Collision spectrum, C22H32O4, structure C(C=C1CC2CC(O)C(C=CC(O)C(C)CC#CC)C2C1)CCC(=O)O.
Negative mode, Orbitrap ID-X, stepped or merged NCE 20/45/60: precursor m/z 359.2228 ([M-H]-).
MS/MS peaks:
m/z: 41.0028 43.0184 59.0133 231.1381 249.1488 253.1953 323.2006 341.2109 359.2212
intensity: 35 33 37 98 27 21 30 157 999
